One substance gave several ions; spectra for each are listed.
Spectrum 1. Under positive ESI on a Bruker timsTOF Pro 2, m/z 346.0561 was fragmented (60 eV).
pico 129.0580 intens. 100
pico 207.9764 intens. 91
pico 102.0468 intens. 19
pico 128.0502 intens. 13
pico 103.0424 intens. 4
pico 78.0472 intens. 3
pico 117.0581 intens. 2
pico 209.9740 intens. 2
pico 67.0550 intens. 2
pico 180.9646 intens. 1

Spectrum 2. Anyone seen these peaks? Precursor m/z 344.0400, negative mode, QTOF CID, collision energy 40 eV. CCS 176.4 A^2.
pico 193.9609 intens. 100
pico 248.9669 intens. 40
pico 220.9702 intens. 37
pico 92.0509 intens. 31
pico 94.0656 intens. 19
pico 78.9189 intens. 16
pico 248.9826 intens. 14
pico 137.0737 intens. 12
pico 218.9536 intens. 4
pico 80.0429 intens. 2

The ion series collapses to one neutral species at 345.0488 from 346.0561 as [M+H]+, 345.0473 from 344.0400 as [M-H]-.
1. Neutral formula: C16H16BrN3O
2. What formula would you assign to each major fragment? from the [M-H]- precursor, 248.9669 C10H6BrN2O-, 220.9702 C9H6BrN2-, 193.9609 C8H5BrN-, 94.0656 C6H8N-, 92.0509 C6H6N-
3. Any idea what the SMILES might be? C1CCCC1(C#N)C(=O)NCc1cc2cc(Br)ccc2[nH]1
